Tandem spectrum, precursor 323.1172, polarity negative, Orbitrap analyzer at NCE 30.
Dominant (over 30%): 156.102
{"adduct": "[M-H]-", "formula": "C16H21ClN2O3", "smiles": "c1ccc(Cl)cc1CNC(=O)N1CCCCC1CCC(=O)O"}
